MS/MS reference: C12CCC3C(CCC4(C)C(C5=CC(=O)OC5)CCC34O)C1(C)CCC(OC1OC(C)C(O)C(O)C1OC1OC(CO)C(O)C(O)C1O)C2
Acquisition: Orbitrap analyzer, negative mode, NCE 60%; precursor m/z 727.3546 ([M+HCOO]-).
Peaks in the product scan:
m/e | 55.0185 | 57.0341 | 59.0134 | 71.0134 | 73.0291 | 83.0134 | 85.0290 | 87.0083 | 89.0237 | 95.0133 | 99.0082 | 101.0239 | 113.0241 | 249.1843 | 329.2471 | 373.2361
Height | 0.05 | 0.06 | 1.00 | 0.42 | 0.34 | 0.11 | 0.68 | 0.04 | 0.05 | 0.06 | 0.06 | 0.29 | 0.13 | 0.06 | 0.05 | 0.64
